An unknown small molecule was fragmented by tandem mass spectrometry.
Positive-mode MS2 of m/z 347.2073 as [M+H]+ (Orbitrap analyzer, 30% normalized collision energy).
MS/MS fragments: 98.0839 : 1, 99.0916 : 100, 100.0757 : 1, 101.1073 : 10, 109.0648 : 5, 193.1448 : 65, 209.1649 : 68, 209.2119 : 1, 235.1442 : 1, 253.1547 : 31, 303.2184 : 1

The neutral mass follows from [M+H]+ as 347.2073 - 1.0073 = 346.2000 Da.
Searched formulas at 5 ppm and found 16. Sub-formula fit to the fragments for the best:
C13H27ClN8O +1.1 ppm, 100%
C18H26N4O3 -1.3 ppm, 100%
C12H27N8O2P +1.6 ppm, 100%
C9H28FN8O3P -1.7 ppm, 98%
C15H27FN4O4 -4.7 ppm, 100%
Rather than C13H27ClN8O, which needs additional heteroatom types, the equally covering C18H26N4O3 is selected (-1.3 ppm, RDBE 8).
Going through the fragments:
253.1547 C13H21N2O3+, loss of C5H6N2
209.1649 C12H21N2O+, loss of C6H6N2O2
193.1448 C10H17N4+, loss of C8H10O3
109.0648 C7H9O+, loss of C11H18N4O2
101.1073 C5H13N2+, loss of C13H14N2O3
99.0916 C5H11N2+, loss of C13H16N2O3
Fragment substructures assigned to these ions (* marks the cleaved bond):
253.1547 *CN1CCN(C(=O)C(C(=O)O)C2CCCC2)CC1
209.1649 *CN1CCN(C(=O)C(*)C2CCCC2)CC1
193.1448 *N1CCN(CCc2cnccn2)CC1
101.1073 *CN1CCN(*)CC1
It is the C18H26N4O3 compound drawn as O=C(O)C(C(=O)N1CCN(CCc2cnccn2)CC1)C1CCCC1.
